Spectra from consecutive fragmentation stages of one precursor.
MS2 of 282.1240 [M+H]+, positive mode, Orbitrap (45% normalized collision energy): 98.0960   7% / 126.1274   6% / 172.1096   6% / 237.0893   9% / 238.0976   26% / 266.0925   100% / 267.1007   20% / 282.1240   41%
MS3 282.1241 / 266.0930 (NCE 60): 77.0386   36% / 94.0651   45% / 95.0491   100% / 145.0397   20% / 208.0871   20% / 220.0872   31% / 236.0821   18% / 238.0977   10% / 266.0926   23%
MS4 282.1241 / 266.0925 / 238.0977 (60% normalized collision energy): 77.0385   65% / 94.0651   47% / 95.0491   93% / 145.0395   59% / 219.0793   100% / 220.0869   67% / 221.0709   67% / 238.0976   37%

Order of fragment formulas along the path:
C16H16N3O2+, minus CH4 gives C15H12N3O2+, minus CO gives C14H12N3O+
{"formula": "C16H15N3O2", "smiles": "c12cc(OC)c(OC)cc1ncnc2Nc1ccccc1"}
